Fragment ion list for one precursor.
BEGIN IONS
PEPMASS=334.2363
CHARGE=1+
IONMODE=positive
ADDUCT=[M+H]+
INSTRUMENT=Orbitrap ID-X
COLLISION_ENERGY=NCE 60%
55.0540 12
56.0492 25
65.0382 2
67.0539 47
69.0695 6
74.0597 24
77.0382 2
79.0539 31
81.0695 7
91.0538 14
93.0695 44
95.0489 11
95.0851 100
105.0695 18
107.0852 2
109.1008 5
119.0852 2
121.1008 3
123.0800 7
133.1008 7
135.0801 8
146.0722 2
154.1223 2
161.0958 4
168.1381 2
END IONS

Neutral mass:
333.2304
Looking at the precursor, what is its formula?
C20H32NO3+
What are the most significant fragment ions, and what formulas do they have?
95.0851 C7H11+; 93.0695 C7H9+; 67.0539 C5H7+
Peak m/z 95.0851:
C7H11+
To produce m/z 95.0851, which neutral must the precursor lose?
C13H21NO3
What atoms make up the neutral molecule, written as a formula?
C20H31NO3
In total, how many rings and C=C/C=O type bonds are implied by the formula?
6
Which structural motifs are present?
alcohol; secondary amine; benzene ring
Propose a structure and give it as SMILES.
Cc1cccc(C)c1OCC(O)CNC1CCCC12CCOCC2
